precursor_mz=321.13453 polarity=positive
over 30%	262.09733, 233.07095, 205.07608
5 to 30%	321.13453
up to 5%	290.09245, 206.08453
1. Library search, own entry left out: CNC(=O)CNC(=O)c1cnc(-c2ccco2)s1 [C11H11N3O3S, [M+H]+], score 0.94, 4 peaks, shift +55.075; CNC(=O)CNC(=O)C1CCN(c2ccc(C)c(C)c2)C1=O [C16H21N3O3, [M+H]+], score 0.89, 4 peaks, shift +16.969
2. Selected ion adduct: [M+H]+
3. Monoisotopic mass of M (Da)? 320.1273
4. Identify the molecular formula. C18H16N4O2
5. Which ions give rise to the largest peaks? 290.09245 C17H12N3O2+; 262.09733 C16H12N3O+; 233.07095 C15H9N2O+; 205.07608 C14H9N2+
6. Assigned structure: c1cccc(-c2cc(C(=O)NCC(=O)NC)c3ccccc3n2)n1
7. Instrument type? Orbitrap ID-X
8. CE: NCE 30%
